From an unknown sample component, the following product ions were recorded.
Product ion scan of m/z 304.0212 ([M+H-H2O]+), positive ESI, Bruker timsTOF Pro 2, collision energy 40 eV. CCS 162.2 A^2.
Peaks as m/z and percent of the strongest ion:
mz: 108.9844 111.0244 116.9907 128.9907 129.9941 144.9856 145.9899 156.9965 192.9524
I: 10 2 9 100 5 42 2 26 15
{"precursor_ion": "C12H12ClFNO3S+", "formula": "C12H13ClFNO4S", "rdbe": "6", "groups": "carboxylic acid, sulfonamide, benzene ring, aryl fluoride, aryl chloride", "smiles": "O=C(O)C1CCC(NS(=O)(=O)c2ccc(F)cc2Cl)C1"}
